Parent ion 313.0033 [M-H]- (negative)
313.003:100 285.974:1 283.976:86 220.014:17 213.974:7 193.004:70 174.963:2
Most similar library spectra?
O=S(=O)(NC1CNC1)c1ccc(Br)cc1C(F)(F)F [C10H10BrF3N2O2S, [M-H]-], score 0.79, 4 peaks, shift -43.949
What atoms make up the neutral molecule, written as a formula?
C10H10ClF3N2O2S
Label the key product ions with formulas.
283.976 C9H6ClF3NO2S-, 213.974 C8H5ClNO2S-
Substructures:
secondary amine, sulfonamide, benzene ring, trifluoromethyl, aryl chloride
Please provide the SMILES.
O=S(=O)(NC1CNC1)c1ccc(Cl)cc1C(F)(F)F
Which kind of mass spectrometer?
Bruker timsTOF Pro 2
Which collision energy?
20 eV
CCS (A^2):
167.9
